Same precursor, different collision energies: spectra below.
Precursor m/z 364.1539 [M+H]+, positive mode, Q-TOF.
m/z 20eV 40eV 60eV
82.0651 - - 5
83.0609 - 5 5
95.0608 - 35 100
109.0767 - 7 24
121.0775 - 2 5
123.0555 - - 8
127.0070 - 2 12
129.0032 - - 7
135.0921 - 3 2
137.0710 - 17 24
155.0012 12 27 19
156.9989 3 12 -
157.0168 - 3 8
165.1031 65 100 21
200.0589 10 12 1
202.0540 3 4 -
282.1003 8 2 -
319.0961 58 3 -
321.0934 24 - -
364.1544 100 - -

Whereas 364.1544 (C17H23ClN5O2+) is the most intense fragment under gentle conditions, 95.0608 (C5H7N2+) prevails under harsh ones.
{"fragments": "319.0961 C15H16ClN4O2+; 200.0589 C8H11ClN3O+; 165.1031 C9H13N2O+; 155.0012 C6H4ClN2O+; 137.0710 C7H9N2O+; 127.0070 C5H4ClN2+; 109.0767 C6H9N2+; 95.0608 C5H7N2+", "formula": "C17H22ClN5O2", "smiles": "c1(Cl)cc(C(=O)N(C)C)cnc1NC1CCCOC1c1cnn(C)c1", "name": "5-chloro-N,N-dimethyl-6-{[(2R,3S)-2-(1-methyl-1H-pyrazol-4-yl)oxan-3-yl]amino}pyridine-3-carboxamide"}
